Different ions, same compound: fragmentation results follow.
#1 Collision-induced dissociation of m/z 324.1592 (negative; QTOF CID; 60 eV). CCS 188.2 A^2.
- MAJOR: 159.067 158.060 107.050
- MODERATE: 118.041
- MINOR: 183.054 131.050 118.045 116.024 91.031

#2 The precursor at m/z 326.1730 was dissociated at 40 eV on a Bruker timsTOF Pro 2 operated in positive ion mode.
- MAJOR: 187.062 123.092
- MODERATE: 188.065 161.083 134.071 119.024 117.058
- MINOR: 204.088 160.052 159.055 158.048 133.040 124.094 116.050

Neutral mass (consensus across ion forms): 325.1665 from 324.1592 as [M-H]-, 325.1657 from 326.1730 as [M+H]+
- MolecularFormula: C16H19N7O
- Which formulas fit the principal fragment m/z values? from the [M+H]+ precursor, 187.062 C9H7N4O+, 161.083 C8H9N4+, 134.071 C7H8N3+, 123.092 C7H11N2+, 119.024 C6H3N2O+
- What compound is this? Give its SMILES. Cc1c(C(C)NC(=O)Nc2ccc(-n3cccn3)nc2)cnn1C
